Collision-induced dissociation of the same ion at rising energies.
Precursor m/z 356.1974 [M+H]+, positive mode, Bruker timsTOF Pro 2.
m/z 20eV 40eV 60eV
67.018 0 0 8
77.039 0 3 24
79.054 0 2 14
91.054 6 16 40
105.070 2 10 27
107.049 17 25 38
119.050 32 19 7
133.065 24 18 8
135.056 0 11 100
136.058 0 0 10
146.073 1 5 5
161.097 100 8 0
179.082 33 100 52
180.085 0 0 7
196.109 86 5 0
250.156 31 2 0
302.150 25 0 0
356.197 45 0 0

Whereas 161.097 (C11H13O+) is the most intense fragment under gentle conditions, 135.056 (C7H7N2O+) prevails under harsh ones.
What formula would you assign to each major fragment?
302.150 C16H20N3O3+, 196.109 C9H14N3O2+, 179.082 C9H11N2O2+, 161.097 C11H13O+, 135.056 C7H7N2O+, 133.065 C9H9O+, 119.050 C8H7O+, 107.049 C7H7O+
Elemental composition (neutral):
C20H25N3O3
Propose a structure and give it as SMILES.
CC1Cc2c(C(=O)NCc3ccccc3OCC3CC3)n[nH]c2C(C)O1
